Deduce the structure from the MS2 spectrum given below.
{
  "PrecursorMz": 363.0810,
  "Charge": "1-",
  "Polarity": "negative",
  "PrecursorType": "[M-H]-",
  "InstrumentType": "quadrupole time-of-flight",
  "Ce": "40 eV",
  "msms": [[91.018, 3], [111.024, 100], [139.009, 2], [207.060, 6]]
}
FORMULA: C17H17FN2O4S
SMILES: Cc1nc(COc2ccc(F)cc2)sc1C(=O)N1CCCC1C(=O)O
